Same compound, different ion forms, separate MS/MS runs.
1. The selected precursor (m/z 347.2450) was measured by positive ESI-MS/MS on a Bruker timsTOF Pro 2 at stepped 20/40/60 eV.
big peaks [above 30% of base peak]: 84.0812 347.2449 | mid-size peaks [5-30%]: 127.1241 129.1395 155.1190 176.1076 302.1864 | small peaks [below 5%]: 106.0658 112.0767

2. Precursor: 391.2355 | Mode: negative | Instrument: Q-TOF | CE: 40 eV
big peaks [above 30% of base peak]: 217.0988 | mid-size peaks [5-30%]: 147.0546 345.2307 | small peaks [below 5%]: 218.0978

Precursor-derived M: 346.2377 from 347.2450 as [M+H]+, 346.2373 from 391.2355 as [M+HCOO]-.
{"formula": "C19H30N4O2", "fragments": "from the [M+HCOO]- precursor, 345.2307 C19H29N4O2-; 217.0988 C12H13N2O2-; 147.0546 C8H7N2O-", "smiles": "CN(C)C1CCCN(C(=O)NCc2cccc(NC(=O)C(C)C)c2)C1"}
